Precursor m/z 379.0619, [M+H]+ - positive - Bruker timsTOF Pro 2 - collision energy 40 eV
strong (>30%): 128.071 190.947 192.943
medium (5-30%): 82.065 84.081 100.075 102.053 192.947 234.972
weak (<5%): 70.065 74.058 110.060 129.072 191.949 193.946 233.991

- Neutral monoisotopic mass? 378.0549
- Give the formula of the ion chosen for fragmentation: C15H18Cl2FN2O4+
- Assign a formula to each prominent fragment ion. 234.972 C9H6Cl2FO2+, 190.947 C7H2Cl2FO+, 128.071 C6H10NO2+, 102.053 C4H8NO2+, 100.075 C5H10NO+, 84.081 C5H10N+, 82.065 C5H8N+
- Peak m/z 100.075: C5H10NO+
- Precursor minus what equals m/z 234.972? C6H12N2O2
- Characteristic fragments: 100.075 = methylene-morpholinium
- Proposed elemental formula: C15H17Cl2FN2O4
- How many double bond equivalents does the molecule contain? 7
- Identify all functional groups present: carboxylic acid; amide; tertiary amine; benzene ring; morpholine; aryl fluoride; aryl chloride
- Candidate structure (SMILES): CN(CC(=O)O)CC1CN(C(=O)c2cc(F)c(Cl)cc2Cl)CCO1
